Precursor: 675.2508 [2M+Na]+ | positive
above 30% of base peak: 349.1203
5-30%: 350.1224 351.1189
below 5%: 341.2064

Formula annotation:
C15H22N2O4S
Instrument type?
Bruker timsTOF Pro 2
CE:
40 eV
Collision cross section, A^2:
258.1
